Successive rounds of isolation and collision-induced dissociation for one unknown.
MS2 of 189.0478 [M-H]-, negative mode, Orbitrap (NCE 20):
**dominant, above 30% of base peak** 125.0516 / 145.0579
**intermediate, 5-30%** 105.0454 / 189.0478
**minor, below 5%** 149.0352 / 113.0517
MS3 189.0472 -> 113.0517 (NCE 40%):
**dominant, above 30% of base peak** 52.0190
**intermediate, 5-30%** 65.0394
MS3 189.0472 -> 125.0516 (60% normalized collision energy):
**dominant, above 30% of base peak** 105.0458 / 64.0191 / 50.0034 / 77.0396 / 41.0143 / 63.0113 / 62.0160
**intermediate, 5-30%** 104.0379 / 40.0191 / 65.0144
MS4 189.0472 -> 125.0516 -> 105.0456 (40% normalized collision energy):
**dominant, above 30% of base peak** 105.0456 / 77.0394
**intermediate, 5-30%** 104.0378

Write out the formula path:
C7H7F2N2O2- -(C2HFO2)-> C5H6FN2-
C7H7F2N2O2- -(CHFO2)-> C6H6FN2- -(FH)-> C6H5N2-
{"formula": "C7H8F2N2O2", "smiles": "Cc1cc(C(F)F)n(CC(=O)O)n1"}
